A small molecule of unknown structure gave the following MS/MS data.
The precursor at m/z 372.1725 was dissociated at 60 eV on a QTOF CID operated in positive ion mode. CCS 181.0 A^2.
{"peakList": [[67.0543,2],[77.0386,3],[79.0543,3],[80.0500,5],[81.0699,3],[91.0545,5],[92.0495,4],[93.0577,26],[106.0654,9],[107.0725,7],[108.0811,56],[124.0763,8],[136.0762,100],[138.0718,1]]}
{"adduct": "[M+H]+", "formula": "C20H22FN3O3", "smiles": "Cc1cc(C)c(CNC(=O)C2CC(=O)N(c3ccc(C)c(F)c3)C2)c(=O)[nH]1"}
